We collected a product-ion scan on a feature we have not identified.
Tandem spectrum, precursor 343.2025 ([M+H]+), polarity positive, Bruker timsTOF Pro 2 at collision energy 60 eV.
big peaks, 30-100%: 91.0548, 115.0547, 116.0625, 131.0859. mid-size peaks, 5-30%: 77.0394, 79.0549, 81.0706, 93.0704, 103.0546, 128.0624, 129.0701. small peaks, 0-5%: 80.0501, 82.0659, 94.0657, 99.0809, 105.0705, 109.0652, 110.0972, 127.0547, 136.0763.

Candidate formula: C20H26N2O3. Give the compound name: methyl 6-{[(4-cyclopropylphenyl)methyl]carbamoyl}-6-azaspiro[2.5]octane-1-carboxylate. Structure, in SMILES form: COC(=O)C1CC12CCN(C(=O)NCc1ccc(C3CC3)cc1)CC2.
